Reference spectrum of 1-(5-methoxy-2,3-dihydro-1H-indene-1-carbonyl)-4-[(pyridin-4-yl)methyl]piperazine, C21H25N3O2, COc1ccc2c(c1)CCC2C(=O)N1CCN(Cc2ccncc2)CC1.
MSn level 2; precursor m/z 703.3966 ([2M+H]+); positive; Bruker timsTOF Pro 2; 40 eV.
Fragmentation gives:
mass/charge	rel. int.	annotation
91.0533	0.02	C7H7+
147.0820	0.35	C10H11O+
178.1352	0.29	C10H16N3+
352.2031	1.00	C21H26N3O2+
